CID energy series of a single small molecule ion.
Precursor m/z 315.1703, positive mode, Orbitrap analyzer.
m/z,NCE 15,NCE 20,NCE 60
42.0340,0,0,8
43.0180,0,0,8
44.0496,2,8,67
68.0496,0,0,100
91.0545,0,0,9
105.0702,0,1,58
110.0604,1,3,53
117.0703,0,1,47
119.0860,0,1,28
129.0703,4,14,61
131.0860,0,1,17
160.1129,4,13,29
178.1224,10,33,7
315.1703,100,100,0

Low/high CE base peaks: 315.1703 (C18H23N2O3+) / 68.0496 (C4H6N+).
adduct: [M+H]+
fragments: 178.1224 C11H16NO+, 160.1129 C11H14N+, 131.0860 C10H11+, 129.0703 C10H9+, 119.0860 C9H11+, 117.0703 C9H9+, 110.0604 C6H8NO+, 105.0702 C8H9+
formula: C18H22N2O3
smiles: Cc1noc(C)c1CC(=O)N(C)CC1Cc2ccccc2CO1
